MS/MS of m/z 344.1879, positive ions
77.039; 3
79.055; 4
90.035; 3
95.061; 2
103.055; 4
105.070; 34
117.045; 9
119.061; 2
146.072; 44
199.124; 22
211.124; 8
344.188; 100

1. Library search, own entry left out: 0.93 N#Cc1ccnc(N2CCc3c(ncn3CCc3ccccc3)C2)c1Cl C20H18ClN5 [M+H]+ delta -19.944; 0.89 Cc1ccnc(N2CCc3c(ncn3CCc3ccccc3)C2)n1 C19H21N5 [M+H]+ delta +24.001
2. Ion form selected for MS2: [M+H]+
3. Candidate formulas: C15H31F2NOS2 (-2.6 ppm), C21H21N5 (+2.7 ppm), C17H27ClFN3O (-6.0 ppm), C12H29N3O6S (+8.5 ppm); 35 CHNOPSFCl formulas within 10 ppm
4. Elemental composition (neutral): C21H21N5
5. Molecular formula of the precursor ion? C21H22N5+
6. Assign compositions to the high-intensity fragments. 211.124 C14H15N2+; 199.124 C13H15N2+; 146.072 C8H8N3+; 117.045 C7H5N2+; 105.070 C8H9+; 103.055 C8H7+; 79.055 C6H7+; 77.039 C6H5+
7. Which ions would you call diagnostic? 77.039 = phenyl
8. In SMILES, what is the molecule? Cc1cc(C#N)cc(N2CCc3c(ncn3CCc3ccccc3)C2)n1
9. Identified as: 2-methyl-6-[1-(2-phenylethyl)-1H,4H,5H,6H,7H-imidazo[4,5-c]pyridin-5-yl]pyridine-4-carbonitrile
10. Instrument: Bruker timsTOF Pro 2
11. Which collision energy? 20/40/60 eV combined
12. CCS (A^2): 185.6
